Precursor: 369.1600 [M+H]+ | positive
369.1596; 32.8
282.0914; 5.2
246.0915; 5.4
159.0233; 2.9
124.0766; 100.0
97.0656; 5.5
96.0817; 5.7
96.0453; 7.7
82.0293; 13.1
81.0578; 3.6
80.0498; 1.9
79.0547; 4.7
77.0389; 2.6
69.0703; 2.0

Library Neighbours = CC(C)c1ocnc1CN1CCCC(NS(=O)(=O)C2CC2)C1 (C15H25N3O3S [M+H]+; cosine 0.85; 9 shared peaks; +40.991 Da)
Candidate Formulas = C16H24N4O4S (+2.4 ppm), C14H26FN2O6P (+4.0 ppm), C15H28O8S (+6.1 ppm), C21H21F5 (-9.8 ppm); 80 CHNOPSFCl formulas within 10 ppm
Formula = C16H24N4O4S
Rdbe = 7
Smiles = Cc1nn(Cc2ncoc2C(C)C)c(C)c1S(=O)(=O)N1CCOCC1
Instrument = Bruker timsTOF Pro 2
Collision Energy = 20/40/60 eV combined
Ccs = 188.2
